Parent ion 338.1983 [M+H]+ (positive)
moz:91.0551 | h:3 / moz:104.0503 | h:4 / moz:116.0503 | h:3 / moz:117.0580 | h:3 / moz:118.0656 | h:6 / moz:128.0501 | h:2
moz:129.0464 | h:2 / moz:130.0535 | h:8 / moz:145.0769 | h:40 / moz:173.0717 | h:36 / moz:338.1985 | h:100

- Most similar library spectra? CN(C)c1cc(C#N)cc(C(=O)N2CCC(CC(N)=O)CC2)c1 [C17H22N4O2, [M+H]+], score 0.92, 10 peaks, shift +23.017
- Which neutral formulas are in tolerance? C19H23N5O (+2.3 ppm), C14H29FN3O3P (-6.0 ppm), C18H27NO5 (+6.2 ppm), C15H29ClFN3O2 (-6.6 ppm); 22 CHNOPSFCl formulas within 10 ppm
- Chemical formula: C19H23N5O
- Precursor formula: C19H24N5O+
- SMILES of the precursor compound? C(c1ncc[nH]1)C1CCN(C(=O)c2cc(C#N)cc(N(C)C)c2)CC1
- MS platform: Bruker timsTOF Pro 2
- CE: stepped 20/40/60 eV
- CCS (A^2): 188.3
